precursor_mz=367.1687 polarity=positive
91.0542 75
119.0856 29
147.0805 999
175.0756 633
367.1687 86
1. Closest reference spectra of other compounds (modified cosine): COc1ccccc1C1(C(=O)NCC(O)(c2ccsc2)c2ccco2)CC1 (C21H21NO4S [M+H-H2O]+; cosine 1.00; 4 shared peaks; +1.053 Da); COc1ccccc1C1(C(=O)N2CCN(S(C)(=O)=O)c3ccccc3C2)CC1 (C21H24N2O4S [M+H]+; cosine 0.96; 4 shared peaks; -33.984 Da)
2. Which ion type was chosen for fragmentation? [M+H]+
3. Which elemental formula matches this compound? C18H26N2O4S
4. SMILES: CCS(=O)(=O)N1CCC(NC(=O)C2(c3ccccc3OC)CC2)CC1
5. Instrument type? Orbitrap ID-X
6. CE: NCE 20%
